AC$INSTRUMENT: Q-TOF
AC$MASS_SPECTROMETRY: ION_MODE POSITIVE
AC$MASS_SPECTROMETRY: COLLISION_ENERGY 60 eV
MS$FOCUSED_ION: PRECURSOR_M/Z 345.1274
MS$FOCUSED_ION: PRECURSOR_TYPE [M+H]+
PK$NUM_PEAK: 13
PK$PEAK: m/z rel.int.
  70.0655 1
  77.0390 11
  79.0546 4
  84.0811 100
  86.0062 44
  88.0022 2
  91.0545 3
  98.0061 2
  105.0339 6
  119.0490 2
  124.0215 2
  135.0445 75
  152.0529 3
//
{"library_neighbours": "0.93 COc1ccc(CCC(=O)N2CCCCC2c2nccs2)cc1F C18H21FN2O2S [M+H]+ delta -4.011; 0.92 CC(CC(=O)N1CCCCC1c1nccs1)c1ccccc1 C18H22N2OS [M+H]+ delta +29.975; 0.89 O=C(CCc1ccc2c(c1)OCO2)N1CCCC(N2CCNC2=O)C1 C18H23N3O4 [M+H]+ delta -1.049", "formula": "C18H20N2O3S", "fragments": "135.0445 C8H7O2+, 86.0062 C3H4NS+, 84.0811 C5H10N+", "smiles": "O=C(CCc1ccc2c(c1)OCO2)N1CCCCC1c1nccs1", "name": "3-(1,3-dioxaindan-5-yl)-1-[2-(1,3-thiazol-2-yl)piperidin-1-yl]propan-1-one"}
